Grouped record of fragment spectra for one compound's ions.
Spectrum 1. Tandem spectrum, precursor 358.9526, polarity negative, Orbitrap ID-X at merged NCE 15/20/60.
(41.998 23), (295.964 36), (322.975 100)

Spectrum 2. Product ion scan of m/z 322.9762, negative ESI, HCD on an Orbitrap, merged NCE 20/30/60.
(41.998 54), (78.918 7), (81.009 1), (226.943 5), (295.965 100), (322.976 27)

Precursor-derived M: 323.9832 from 358.9526 as [M+Cl]-; 323.9835 from 322.9762 as [M-H]-.
formula	C9H8BrF3N4O
fragments	from the [M-H]- precursor, 295.965 C8H6BrF3N3O-; 226.943 C5H3BrF3N2-; 78.918 Br-; 41.998 CNO-
smiles	Cc1c(Br)c(C(F)(F)F)nn1CC(=O)NCC#N
